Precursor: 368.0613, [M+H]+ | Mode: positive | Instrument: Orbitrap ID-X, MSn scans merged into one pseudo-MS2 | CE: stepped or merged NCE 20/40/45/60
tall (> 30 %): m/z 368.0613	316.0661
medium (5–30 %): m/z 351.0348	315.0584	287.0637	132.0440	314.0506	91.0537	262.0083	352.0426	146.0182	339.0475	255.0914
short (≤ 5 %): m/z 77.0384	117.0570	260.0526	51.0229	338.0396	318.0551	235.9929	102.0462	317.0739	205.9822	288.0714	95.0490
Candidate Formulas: C17H16ClFNO3P (0.0 ppm), C18H14N3O2PS (-1.1 ppm), C19H14ClN3OS (-1.6 ppm), C10H13F4NO9 (+3.8 ppm), C10H14ClF4N3O5 (-4.9 ppm); 72 CHNOPSFCl formulas within 5 ppm
Formula: C19H14ClN3OS
Diagnostic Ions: 91.0537 = benzyl/tropylium, 77.0384 = phenyl
Name: 3-amino-2-benzyl-5-(4-chlorophenyl)thieno[2,3-d]pyrimidin-4(3H)-one
Smiles: Nn1c(Cc2ccccc2)nc2scc(-c3ccc(Cl)cc3)c2c1=O
